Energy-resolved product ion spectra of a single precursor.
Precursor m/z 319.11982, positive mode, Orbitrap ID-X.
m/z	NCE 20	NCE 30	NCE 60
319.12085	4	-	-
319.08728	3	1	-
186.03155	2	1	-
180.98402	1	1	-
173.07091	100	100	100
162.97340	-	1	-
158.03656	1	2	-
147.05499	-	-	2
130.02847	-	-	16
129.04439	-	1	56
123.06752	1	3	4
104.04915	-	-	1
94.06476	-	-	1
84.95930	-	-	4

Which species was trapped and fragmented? [M+H]+. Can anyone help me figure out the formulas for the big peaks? 130.02847 C8H4NO+; 129.04439 C8H5N2+. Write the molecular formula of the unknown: C18H14N4O2. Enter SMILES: O=c1c2ccccc2ncn1CCn1cnc2ccccc2c1=O.
